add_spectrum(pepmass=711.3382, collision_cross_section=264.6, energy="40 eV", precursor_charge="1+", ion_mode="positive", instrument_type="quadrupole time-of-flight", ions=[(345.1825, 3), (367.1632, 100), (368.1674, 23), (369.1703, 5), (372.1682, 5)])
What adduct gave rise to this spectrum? [2M+Na]+
exact_mass_neutral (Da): 344.1736
So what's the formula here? C19H24N2O4
Rings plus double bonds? 9
